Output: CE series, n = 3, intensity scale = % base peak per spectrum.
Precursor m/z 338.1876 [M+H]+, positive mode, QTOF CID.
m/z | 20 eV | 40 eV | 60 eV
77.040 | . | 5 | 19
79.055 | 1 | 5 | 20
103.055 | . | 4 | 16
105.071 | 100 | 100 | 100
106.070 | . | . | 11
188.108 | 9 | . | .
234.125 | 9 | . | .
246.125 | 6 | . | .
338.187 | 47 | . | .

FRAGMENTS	105.071 C8H9+, 103.055 C8H7+, 79.055 C6H7+, 77.040 C6H5+
FORMULA	C20H23N3O2
SMILES	Cc1ccc(CN2C(=O)CCC2C(=O)NC(C)c2ccccn2)cc1
